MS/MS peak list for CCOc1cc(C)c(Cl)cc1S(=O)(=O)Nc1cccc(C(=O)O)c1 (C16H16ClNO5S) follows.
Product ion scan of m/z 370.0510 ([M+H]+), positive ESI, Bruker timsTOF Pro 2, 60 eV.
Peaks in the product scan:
s over 30%: 80.050; 90.034 [C6H4N+]; 92.053; 98.998; 108.042; 124.037; 124.040; 160.982 [C6H6ClOS+]
Collision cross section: 190.8
